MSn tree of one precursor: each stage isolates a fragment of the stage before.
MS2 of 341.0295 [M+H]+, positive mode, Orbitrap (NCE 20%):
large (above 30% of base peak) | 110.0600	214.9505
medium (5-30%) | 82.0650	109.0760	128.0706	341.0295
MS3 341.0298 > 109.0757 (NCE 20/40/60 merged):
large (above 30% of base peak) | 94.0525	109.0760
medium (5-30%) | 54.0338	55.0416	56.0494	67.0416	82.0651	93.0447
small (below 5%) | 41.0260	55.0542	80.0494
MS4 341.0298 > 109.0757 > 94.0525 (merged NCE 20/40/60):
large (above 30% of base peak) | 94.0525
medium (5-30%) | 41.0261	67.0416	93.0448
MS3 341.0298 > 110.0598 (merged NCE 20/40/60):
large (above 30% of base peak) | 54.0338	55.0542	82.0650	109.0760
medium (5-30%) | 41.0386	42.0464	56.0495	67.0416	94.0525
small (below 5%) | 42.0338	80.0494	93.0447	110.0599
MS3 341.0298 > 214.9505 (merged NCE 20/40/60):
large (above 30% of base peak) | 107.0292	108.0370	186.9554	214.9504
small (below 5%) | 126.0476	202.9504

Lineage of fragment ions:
C14H15BrFN2O2+ -(C8H6BrFO2)-> C6H9N2+ -(CH3)-> C5H6N2+
C14H15BrFN2O2+ -(C8H7BrFNO)-> C6H8NO+
C14H15BrFN2O2+ -(C6H10N2O)-> C8H5BrFO+
Formula: C14H14BrFN2O2
Name: 3-bromo-N-[(2-ethyl-1,3-oxazol-4-yl)methyl]-5-fluoro-2-methylbenzamide
Smiles: N(Cc1coc(CC)n1)C(=O)c1cc(F)cc(Br)c1C
